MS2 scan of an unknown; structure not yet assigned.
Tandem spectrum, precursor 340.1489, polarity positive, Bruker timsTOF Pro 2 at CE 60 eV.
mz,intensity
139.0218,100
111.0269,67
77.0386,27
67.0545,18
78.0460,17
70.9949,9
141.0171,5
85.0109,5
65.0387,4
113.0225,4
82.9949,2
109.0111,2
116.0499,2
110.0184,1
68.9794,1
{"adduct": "[M+H]+", "neutral_mass": "339.1405", "precursor_ion": "C19H22N3OS+", "fragments": "139.0218 C7H7OS+, 111.0269 C6H7S+, 77.0386 C6H5+", "formula": "C19H21N3OS", "rdbe": "11", "smiles": "Cc1cc(C(=O)N2CCN(Cc3ccc(C#N)cc3)CC2)c(C)s1"}
